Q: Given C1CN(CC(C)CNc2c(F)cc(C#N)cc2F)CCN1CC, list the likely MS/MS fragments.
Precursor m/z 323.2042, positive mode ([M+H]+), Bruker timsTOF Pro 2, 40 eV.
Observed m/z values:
strong (>30%): 167.042 [C8H5F2N2+] 127.123 [C7H15N2+] 84.081 [C5H10N+]
medium (5-30%): 70.066 [C4H8N+] 169.171 [C10H21N2+] 98.084 [C5H10N2+] 209.089 [C11H11F2N2+] 112.100 [C6H12N2+] 115.123 [C6H15N2+] 72.081 [C4H10N+] 97.077 [C5H9N2+]
weak (<5%): 98.097 [C6H12N+] 323.206 [C17H25F2N4+] 112.112 [C7H14N+]
Collision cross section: 178.8
